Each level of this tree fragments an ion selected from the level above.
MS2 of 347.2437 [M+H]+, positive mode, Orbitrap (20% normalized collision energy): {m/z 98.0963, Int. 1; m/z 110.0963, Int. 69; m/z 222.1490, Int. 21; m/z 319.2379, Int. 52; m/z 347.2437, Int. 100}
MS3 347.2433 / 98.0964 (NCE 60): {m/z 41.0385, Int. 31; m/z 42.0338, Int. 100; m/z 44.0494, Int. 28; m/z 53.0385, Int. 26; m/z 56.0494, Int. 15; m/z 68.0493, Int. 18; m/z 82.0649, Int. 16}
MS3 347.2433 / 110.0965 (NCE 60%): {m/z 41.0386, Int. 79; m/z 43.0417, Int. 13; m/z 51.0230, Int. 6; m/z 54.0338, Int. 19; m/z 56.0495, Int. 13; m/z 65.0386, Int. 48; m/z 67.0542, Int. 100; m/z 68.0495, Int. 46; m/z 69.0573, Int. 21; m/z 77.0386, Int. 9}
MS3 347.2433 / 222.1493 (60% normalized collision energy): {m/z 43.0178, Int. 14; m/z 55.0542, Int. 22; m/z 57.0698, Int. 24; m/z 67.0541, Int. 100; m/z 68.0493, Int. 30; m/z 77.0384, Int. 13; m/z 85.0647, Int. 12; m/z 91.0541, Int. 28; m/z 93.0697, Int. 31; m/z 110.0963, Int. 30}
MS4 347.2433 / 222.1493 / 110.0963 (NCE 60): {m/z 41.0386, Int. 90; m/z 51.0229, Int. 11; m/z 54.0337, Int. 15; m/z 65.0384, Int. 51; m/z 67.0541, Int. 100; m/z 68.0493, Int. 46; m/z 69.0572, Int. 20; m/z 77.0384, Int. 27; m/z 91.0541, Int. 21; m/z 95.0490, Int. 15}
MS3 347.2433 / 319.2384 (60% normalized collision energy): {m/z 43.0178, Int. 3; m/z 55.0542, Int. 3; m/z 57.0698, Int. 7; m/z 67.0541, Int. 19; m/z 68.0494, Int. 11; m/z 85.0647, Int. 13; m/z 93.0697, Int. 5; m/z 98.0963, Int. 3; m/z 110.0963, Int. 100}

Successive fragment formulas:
C19H31N4O2+, minus C13H19N3O2 gives C6H12N+
C19H31N4O2+, minus C12H19N3O2 gives C7H12N+
C19H31N4O2+, minus C6H11N3 gives C13H20NO2+, minus C6H8O2 gives C7H12N+
C19H31N4O2+, minus N2 gives C19H31N2O2+
{"formula": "C19H30N4O2", "smiles": "CC(C)(C)c1cn(C2CC3CCC(C2)N3C(=O)C2CCOCC2)nn1"}
